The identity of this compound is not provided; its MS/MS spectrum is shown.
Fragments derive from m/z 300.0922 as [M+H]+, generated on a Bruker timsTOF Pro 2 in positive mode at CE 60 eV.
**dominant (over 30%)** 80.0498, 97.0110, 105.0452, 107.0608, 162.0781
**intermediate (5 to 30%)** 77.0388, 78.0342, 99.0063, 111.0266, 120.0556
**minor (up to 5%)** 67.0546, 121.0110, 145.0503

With [M+H]+ as the ion type, we get M = 300.0922 - 1.0073 = 299.0849.
38 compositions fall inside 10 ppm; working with C14H13N5OS (+2.8 ppm; RDBE 11).
Which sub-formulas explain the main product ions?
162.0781 C7H8N5+, loss of C7H6OS
121.0110 C7H5S+, loss of C7H9N5O
111.0266 C6H7S+, loss of C8H7N5O
97.0110 C5H5S+, loss of C9H9N5O
80.0498 C5H6N+, loss of C9H8N4OS
78.0342 C5H4N+, loss of C9H10N4OS
Here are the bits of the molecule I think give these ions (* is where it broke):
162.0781 *Nc1nnc(-c2ccccn2)[nH]1
111.0266 *CCc1ccsc1
97.0110 *Cc1ccsc1
80.0498 *c1ccccn1
Correct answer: O=C(CCc1ccsc1)Nc1nnc(-c2ccccn2)[nH]1 with formula C14H13N5OS
